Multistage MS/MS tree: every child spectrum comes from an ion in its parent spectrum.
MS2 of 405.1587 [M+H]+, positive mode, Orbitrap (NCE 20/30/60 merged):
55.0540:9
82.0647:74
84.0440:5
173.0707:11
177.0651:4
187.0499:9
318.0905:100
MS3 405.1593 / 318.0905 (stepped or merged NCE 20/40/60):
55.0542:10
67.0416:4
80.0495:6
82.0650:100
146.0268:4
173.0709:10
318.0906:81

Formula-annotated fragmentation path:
C19H25N4O4S+, minus C4H9NO gives C15H16N3O3S+
formula: C19H24N4O4S
smiles: O=c1ccc(-c2ccccc2)nn1C1CCN(S(=O)(=O)N2CCOCC2)CC1
